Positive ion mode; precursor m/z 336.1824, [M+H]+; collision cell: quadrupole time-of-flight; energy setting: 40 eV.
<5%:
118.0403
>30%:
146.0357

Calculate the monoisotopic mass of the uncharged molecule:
335.1746
Possible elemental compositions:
C19H21N5O (+1.5 ppm), C11H25N7O3S (+3.5 ppm), C14H27FN3O3P (-6.8 ppm); 28 CHNOPSFCl formulas within 10 ppm
Candidate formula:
C19H21N5O
Annotate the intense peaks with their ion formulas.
146.0357 C7H4N3O+
Key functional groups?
amide, aniline nitrogen, benzene ring, piperidine, pyrazole
Top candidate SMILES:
CN(c1ccccc1)C1CCN(C(=O)c2cnn3ccncc23)CC1
